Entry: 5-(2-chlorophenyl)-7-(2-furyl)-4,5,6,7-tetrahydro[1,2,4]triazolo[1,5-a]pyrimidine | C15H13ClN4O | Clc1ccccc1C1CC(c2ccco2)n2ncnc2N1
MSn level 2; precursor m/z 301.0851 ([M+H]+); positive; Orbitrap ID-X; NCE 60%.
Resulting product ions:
<pre>
* 171.0665 <100>
* 154.0776 <36>
* 182.0727 <35>
* 153.0698 <25>
* 149.0152 <14>
* 181.0648 <9>
* 113.0456 <8>
* 207.0432 <7>
* 147.0552 <7>
* 81.0333 <6>
* 95.0350 <6>
* 189.0466 <5>
* 152.0621 <4>
* 199.0308 <4>
* 125.0153 <3>
* 217.0414 <3>
</pre>
